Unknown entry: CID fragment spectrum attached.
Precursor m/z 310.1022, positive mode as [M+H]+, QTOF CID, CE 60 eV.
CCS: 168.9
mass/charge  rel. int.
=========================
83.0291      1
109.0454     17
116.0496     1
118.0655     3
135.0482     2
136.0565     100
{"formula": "C14H16FN3O2S", "smiles": "CC(C)n1cnc(S(=O)(=O)N2CCc3cccc(F)c32)c1"}
